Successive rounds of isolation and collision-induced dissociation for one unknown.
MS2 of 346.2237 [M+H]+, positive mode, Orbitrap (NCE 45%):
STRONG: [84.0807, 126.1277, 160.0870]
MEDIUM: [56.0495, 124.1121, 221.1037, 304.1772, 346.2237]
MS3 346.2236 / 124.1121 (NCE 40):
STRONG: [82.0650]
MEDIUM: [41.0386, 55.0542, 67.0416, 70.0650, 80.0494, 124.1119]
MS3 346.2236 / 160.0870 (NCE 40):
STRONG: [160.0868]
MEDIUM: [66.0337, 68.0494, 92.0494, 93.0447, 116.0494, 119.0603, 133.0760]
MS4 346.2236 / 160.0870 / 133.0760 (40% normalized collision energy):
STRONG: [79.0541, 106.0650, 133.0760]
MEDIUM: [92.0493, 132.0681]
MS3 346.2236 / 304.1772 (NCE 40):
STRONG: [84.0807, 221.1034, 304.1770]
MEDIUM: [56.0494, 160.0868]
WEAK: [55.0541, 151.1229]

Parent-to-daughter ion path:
C18H28N5O2+, minus C10H14N4O2 gives C8H14N+
C18H28N5O2+, minus C9H18N2O2 gives C9H10N3+, minus CHN gives C8H9N2+
C18H28N5O2+, minus C3H6 gives C15H22N5O2+
FORMULA: C18H27N5O2
SMILES: Cc1cc(N2CC3OC(=O)N(C4CCN(C(C)C)CC4)C3C2)ncn1
